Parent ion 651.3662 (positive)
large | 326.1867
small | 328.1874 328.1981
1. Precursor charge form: [2M+H]+
2. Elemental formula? C19H23N3O2
3. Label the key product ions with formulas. 326.1867 C19H24N3O2+
4. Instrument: Bruker timsTOF Pro 2
5. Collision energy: 20 eV
6. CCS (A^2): 255.8
